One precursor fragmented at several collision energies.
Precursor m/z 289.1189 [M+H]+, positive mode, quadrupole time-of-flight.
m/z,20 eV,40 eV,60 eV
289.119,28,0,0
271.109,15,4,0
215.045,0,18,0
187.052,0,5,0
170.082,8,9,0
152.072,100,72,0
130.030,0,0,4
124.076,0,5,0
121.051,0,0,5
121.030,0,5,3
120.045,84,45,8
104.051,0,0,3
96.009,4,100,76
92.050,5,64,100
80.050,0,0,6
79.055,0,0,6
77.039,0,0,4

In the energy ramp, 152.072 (C8H10NO2+) starts as the base peak and 92.050 (C6H6N+) ends as it.
- Which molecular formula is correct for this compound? C15H16N2O4
- Propose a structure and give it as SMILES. O=C(O)c1cccc(NC(=O)c2coc(C(C)(C)C)n2)c1
- Compound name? 3-(2-tert-butyl-1,3-oxazole-4-amido)benzoic acid
